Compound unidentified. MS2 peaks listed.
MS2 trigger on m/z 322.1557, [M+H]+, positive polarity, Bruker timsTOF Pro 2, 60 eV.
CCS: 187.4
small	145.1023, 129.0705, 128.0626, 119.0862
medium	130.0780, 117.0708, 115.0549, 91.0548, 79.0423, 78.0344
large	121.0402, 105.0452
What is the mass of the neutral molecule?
321.1477
Identify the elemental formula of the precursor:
C19H20N3O2+
Can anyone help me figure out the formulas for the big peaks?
121.0402 C6H5N2O+, 117.0708 C9H9+, 105.0452 C6H5N2+
Label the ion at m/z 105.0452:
C6H5N2+
Determine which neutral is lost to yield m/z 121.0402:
C13H15NO
What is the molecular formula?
C19H19N3O2
How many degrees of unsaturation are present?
12
Functional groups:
benzene ring; pyridine
In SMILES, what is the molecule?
Cc1ccc(C2(c3nc(-c4ccncc4)no3)CCOCC2)cc1
